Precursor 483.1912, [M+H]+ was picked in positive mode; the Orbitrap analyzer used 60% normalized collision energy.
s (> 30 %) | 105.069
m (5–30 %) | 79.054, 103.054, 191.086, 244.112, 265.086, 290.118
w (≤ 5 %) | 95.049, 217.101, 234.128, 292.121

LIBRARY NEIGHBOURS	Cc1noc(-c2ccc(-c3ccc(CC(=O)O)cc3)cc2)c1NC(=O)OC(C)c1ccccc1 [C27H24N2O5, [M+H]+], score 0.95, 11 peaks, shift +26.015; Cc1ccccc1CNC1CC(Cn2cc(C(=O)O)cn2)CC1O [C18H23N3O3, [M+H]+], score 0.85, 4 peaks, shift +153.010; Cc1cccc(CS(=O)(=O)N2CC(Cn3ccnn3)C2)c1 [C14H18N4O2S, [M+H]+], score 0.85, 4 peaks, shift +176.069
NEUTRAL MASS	482.1842
FORMULA	C29H26N2O5
PRECURSOR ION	C29H27N2O5+
SMILES	c1cc(-c2onc(C)c2NC(=O)OC(C)c2ccccc2)ccc1-c1ccc(C2(C(=O)O)CC2)cc1
